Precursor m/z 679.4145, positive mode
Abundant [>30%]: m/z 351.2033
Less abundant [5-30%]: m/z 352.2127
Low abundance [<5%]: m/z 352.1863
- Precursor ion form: [2M+Na]+
- MolecularFormula: C20H28N2O2
- MS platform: Bruker timsTOF Pro 2
- Energy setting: 40 eV
- CCS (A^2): 269.3
